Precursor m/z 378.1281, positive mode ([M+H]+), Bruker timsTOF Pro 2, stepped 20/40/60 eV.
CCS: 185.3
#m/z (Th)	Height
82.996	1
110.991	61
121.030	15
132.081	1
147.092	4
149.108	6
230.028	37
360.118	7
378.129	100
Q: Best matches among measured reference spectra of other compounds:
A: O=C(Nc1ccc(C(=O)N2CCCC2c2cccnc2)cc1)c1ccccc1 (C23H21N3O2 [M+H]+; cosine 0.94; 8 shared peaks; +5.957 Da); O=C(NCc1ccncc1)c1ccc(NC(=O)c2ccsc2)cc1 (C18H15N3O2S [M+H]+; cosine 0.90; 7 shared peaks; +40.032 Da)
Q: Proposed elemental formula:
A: C21H19N3O2S
Q: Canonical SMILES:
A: O=C(Nc1ccc(C(=O)N2CCCC2c2cccnc2)cc1)c1cccs1
